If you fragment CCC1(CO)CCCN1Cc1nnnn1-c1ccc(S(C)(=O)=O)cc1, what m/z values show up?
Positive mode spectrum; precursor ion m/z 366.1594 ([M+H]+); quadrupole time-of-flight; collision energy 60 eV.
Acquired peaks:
<pre>
70.067 / 116 (C4H8N+)
71.050 / 85 (C4H7O+)
81.071 / 63 (C6H9+)
84.082 / 75 (C5H10N+)
93.071 / 109 (C7H9+)
95.087 / 353 (C7H11+)
111.082 / 185 (C7H11O+)
113.097 / 153 (C7H13O+)
114.092 / 87 (C6H12NO+)
124.113 / 682 (C8H14N+)
131.061 / 89
142.123 / 999 (C8H16NO+)
</pre>
CCS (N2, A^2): 191.2
